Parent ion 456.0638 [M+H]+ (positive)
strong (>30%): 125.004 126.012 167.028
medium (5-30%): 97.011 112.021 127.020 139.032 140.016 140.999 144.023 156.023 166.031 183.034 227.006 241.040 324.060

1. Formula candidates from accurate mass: C16H17N5O7S2 (-0.9 ppm), C14H17ClF3N7OS2 (-2.5 ppm), C16H11F6N3O6 (+2.9 ppm), C12H25Cl2FN5O2PS2 (+3.7 ppm), C11H21Cl2F2N7O2S2 (+4.8 ppm); 178 CHNOPSFCl formulas within 5 ppm
2. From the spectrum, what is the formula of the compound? C16H17N5O7S2
3. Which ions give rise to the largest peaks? 167.028 C7H7N2OS+, 126.012 C4H4N3S+, 125.004 C4H3N3S+
4. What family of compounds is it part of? Lactams / Beta lactams
5. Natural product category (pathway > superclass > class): Amino acids and Peptides / β-lactams
6. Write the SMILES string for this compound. CON=C(C(=O)NC1C(=O)N2C(C(=O)O)=C(COC(C)=O)CSC12)c1csc(N)n1
7. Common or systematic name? cefotaxime
8. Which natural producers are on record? Melodinus khasianus, Melodinus cochinchinensis
9. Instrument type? Orbitrap ID-X
10. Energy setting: NCE 15/20/60 merged
